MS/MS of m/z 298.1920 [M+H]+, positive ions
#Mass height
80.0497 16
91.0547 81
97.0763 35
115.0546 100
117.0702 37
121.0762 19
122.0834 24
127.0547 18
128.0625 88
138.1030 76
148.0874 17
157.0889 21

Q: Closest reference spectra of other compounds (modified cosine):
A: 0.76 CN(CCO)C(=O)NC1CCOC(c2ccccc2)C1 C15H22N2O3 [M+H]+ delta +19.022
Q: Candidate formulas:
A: C15H24FN3O2 (-1.8 ppm), C18H23N3O (+2.1 ppm), C10H27N5O3S (+4.2 ppm), C14H29ClFNO2 (-7.9 ppm); 15 CHNOPSFCl formulas within 10 ppm
Q: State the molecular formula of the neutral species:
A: C18H23N3O
Q: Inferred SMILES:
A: Cc1nc(C)c(C)c(NCC2(c3ccccc3)CC(O)C2)n1
Q: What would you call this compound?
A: (1s,3s)-3-phenyl-3-{[(2,5,6-trimethylpyrimidin-4-yl)amino]methyl}cyclobutan-1-ol
Q: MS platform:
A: Bruker timsTOF Pro 2
Q: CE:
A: 60 eV
Q: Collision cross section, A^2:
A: 175.2
